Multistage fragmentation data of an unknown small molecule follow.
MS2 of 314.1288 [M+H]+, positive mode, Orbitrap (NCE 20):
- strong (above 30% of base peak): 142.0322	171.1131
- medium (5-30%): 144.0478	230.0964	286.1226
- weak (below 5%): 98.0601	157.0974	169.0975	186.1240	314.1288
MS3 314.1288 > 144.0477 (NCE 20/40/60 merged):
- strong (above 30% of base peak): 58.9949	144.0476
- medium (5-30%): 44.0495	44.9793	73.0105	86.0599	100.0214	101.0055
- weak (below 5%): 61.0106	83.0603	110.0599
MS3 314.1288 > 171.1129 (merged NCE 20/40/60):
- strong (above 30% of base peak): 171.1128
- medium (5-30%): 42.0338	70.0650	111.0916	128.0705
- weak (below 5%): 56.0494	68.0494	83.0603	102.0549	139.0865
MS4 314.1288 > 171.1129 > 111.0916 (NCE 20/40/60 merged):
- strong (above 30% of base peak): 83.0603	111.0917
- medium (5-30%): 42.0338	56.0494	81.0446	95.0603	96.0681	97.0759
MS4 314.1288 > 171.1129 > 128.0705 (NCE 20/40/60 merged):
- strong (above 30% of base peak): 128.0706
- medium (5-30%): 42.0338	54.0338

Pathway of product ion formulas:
C12H20N5O3S+ -(C4H5N3OS)-> C8H15N2O2+ -(C2H4O2)-> C6H11N2+
C12H20N5O3S+ -(C4H5N3OS)-> C8H15N2O2+ -(C2H5N)-> C6H10NO2+
formula: C12H19N5O3S
smiles: COC(=O)N1CCN(CCNC(=O)c2snnc2C)CC1
